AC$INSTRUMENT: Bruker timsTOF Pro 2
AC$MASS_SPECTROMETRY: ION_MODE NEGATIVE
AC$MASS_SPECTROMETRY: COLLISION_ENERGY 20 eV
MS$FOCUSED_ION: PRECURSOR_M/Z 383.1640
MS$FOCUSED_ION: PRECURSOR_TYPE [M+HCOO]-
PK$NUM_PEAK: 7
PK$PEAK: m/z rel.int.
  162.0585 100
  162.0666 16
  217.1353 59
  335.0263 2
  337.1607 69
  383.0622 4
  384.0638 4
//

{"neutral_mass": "338.1664", "precursor_ion": "C18H27N2O5S-", "fragments": "337.1607 C17H25N2O3S-; 217.1353 C13H17N2O-; 162.0585 C6H12NO2S-", "neutral_losses": "CH2O2 (formic acid from the adduct) to 337.1607", "formula": "C17H26N2O3S", "rdbe": "6", "groups": "urea; benzene ring", "smiles": "Cc1cc(C)cc(CCNC(=O)N2CCS(=O)(=O)C(C)C2C)c1", "name": "N-[2-(3,5-dimethylphenyl)ethyl]-2,3-dimethyl-1,1-dioxo-1lambda6-thiomorpholine-4-carboxamide"}
